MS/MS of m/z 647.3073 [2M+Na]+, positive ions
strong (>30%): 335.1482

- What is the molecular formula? C17H20N4O2
- MS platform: Bruker timsTOF Pro 2
- Which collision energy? 60 eV
- Collision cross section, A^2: 250.6
